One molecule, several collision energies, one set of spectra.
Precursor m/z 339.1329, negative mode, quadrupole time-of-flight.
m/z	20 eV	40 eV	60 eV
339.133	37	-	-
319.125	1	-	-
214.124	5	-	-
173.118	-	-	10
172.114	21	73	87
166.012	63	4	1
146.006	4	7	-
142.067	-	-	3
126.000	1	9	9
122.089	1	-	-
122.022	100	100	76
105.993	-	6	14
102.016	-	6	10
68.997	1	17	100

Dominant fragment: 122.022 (C4H3F3N-) at low energy, 68.997 (CF3-) at high energy.
Q: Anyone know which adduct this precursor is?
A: [M-H]-
Q: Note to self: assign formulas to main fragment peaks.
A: 172.114 C12H14N-; 166.012 C5H3F3NO2-; 122.022 C4H3F3N-; 102.016 C4H2F2N-; 68.997 CF3-
Q: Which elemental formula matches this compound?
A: C17H19F3N2O2
Q: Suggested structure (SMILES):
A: O=C(CC(=O)N1CC2(CCCC2)c2ccccc21)NCC(F)(F)F
Q: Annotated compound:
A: 3-{1',2'-dihydrospiro[cyclopentane-1,3'-indol]-1'-yl}-3-oxo-N-(2,2,2-trifluoroethyl)propanamide
